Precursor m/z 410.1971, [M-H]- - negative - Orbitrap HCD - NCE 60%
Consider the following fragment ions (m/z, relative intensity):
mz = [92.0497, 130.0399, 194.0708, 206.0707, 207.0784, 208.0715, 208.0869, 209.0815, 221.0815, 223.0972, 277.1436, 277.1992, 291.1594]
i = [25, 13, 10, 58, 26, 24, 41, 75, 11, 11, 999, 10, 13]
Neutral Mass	411.2059
Precursor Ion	C25H24N5O-
Fragments	277.1436 C17H17N4-, 209.0815 C12H9N4-, 206.0707 C13H8N3-
Formula	C25H25N5O
Class	Pyrroles / Substituted pyrroles
Smiles	O=C(Cn1cc(-c2ccccc2)c2ncnc(N3CCCCC3)c21)Nc1ccccc1
Name	N-PHENYL-2-[7-PHENYL-4-(PIPERIDIN-1-YL)-5H-PYRROLO[3,2-D]PYRIMIDIN-5-YL]ACETAMIDE
